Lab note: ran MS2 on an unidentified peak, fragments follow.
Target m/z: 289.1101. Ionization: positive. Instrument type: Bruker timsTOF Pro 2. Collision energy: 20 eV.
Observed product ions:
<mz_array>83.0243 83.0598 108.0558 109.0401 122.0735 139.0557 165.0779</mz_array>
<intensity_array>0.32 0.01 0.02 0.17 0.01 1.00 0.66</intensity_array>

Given [M+H]+, one obtains M = 289.1101 - 1.0073 = 288.1028 Da.
37 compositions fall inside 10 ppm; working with C14H13FN4O2 (+2.0 ppm; RDBE 10).
Diagnostic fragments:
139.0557 C8H8FO+, loss of C6H6N4O
83.0243 C3H3N2O+, loss of C11H11FN2O
Interpreted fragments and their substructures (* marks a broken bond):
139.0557 *C(OC)c1ccc(F)cc1
Identified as COC(c1ccc(F)cc1)c1noc(-c2ccnn2C)n1 (molecular formula C14H13FN4O2).
